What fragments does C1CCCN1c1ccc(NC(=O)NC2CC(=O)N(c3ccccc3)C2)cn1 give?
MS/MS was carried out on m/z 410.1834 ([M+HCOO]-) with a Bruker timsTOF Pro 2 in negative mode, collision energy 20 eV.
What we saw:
158.061 56% | 162.104 19% | 205.110 68% | 364.177 100%
